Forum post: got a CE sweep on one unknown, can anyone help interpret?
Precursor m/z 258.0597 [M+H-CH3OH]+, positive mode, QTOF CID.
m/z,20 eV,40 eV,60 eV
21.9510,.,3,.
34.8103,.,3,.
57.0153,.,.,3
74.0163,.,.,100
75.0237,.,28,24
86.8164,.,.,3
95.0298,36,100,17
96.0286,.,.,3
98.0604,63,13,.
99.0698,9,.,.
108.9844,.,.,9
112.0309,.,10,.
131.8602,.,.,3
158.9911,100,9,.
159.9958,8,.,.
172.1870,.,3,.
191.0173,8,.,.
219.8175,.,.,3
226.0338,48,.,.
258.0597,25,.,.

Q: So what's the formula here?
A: C12H16FNO4S
Q: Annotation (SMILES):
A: COC1CN(S(=O)(=O)c2ccccc2F)CC1OC
